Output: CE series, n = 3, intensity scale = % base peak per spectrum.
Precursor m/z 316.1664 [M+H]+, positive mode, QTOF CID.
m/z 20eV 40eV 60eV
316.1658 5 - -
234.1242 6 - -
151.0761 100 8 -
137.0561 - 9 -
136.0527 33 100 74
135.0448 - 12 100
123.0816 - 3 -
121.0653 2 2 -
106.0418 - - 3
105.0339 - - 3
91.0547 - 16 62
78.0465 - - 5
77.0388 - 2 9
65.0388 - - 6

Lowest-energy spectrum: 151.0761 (C9H11O2+) on top. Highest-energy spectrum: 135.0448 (C8H7O2+) on top.
{"formula": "C17H21N3O3", "smiles": "COc1cccc(Cn2nccc2NC(=O)C2CCC2)c1OC"}
